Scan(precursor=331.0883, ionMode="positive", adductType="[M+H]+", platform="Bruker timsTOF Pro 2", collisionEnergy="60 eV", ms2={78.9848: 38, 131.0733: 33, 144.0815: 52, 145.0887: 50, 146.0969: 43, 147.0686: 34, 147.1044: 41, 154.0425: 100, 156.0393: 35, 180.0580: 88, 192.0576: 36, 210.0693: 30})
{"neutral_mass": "330.0805", "precursor_ion": "C14H20ClN2O3S+", "formula": "C14H19ClN2O3S", "rdbe": "6", "smiles": "Cc1cc(Cl)cc2c1N(C(=O)CN(C)S(C)(=O)=O)CCC2"}
